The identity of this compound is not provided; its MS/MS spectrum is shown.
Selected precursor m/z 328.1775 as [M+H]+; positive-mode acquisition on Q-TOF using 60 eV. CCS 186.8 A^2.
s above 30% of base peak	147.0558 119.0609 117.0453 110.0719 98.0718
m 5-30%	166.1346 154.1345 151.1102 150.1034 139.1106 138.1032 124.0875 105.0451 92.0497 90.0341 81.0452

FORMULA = C17H21N5O2
SMILES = Cc1ccn(CC(=O)Nc2cc(C(C)(C)C)nn2C)c(=O)c1C#N
